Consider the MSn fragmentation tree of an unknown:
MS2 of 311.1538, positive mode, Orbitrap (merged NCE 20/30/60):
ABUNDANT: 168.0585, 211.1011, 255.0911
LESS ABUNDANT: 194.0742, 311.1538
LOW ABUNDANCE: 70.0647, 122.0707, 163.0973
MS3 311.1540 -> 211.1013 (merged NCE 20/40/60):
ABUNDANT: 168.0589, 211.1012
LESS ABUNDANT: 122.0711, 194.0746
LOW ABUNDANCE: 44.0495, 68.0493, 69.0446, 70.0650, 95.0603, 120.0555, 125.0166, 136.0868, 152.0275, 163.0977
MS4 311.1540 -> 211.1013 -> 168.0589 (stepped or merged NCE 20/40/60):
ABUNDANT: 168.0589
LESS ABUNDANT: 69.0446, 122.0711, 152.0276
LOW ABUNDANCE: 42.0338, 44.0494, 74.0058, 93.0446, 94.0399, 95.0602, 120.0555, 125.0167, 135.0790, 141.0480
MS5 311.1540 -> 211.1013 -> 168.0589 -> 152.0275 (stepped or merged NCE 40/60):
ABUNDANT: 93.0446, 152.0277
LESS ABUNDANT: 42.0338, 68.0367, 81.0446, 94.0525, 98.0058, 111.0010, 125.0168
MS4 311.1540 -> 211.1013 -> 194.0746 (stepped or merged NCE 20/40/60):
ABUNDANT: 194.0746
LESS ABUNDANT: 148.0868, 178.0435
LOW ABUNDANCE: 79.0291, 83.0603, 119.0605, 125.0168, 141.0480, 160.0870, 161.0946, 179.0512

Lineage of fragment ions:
C14H23N4O2S+ -(C5H8O2)-> C9H15N4S+ -(C2H5N)-> C7H10N3S+ -(CH4)-> C6H6N3S+
C14H23N4O2S+ -(C5H8O2)-> C9H15N4S+ -(H3N)-> C9H12N3S+
Adduct: [M+H]+
Formula: C14H22N4O2S
Smiles: CSc1nccc(N2CCN(C(=O)OC(C)(C)C)CC2)n1
